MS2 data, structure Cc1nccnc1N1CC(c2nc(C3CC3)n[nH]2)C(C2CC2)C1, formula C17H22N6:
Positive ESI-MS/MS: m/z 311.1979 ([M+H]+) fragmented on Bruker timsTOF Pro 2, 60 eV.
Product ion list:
big peaks [over 30%]	93.045 [C5H5N2+]	95.061 [C5H7N2+]	122.072 [C6H8N3+]	134.071 [C7H8N3+]	160.088 [C9H10N3+]	172.087 [C10H10N3+]	174.104 [C10H12N3+]
mid-size peaks [5 to 30%]	77.040 [C6H5+]	82.053	106.065 [C7H8N+]	107.061 [C6H7N2+]	119.061 [C7H7N2+]	136.089 [C7H10N3+]	147.078	148.087 [C8H10N3+]	190.135 [C11H16N3+]
